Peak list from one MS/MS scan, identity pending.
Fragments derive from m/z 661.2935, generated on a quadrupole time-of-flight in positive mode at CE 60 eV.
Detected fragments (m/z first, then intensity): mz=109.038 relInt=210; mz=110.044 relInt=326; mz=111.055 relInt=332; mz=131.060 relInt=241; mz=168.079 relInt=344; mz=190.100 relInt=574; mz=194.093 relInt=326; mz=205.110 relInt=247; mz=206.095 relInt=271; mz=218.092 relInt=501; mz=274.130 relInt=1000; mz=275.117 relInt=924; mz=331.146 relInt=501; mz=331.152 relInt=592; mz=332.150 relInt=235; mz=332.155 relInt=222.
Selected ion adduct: [2M+H]+. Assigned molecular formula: C15H18N6O3. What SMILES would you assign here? c1(=O)n(C)c(N2CCCC(c3nc(C)no3)C2)c(C#N)c(=O)n1C.
